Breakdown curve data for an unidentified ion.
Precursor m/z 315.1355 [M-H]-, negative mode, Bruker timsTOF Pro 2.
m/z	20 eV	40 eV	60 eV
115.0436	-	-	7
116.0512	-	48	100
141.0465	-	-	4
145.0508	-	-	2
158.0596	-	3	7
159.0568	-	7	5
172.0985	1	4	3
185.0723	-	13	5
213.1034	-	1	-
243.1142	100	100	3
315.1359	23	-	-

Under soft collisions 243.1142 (C14H15N2O2-) leads; under hard collisions 116.0512 (C8H6N-) leads.
Main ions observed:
243.1142 C14H15N2O2-, 185.0723 C11H9N2O-, 116.0512 C8H6N-
Composition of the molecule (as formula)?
C17H20N2O4
Which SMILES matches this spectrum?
C(=O)(c1ccc2[nH]ccc2c1)N(CCC(=O)O)C1CCOCC1
